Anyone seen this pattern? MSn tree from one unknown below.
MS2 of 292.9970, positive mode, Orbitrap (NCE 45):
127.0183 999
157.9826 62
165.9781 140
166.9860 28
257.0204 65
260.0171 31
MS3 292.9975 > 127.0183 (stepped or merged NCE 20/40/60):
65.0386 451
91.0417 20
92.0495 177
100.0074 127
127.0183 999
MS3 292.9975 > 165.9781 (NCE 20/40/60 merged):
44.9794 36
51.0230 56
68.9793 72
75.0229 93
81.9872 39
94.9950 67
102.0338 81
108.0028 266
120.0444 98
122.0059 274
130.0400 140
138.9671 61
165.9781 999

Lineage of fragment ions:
C13H10ClN2S2+ -(C7H4NS2)-> C6H6ClN+
C13H10ClN2S2+ -(C6H6ClN)-> C7H4NS2+
Name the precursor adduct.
[M+H]+
Which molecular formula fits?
C13H9ClN2S2
Enter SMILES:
Nc1ccc(Sc2nc3ccccc3s2)c(Cl)c1
